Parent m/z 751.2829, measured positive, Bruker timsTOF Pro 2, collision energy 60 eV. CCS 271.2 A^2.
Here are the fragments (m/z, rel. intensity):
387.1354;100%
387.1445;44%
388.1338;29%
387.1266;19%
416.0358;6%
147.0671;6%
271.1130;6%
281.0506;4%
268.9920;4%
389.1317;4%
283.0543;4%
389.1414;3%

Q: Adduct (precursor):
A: [2M+Na]+
Q: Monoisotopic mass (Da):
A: 364.1457
Q: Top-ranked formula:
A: C18H24N2O4S
Q: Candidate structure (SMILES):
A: CCN(CC)S(=O)(=O)c1ccc(=O)n(CCCOc2ccccc2)c1
